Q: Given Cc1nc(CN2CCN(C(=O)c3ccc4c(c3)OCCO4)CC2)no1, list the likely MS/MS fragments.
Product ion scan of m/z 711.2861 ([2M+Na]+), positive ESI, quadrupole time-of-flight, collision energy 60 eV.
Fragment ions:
strong (>30%): 163.039
medium (5-30%): 261.125 325.127
weak (<5%): 262.120
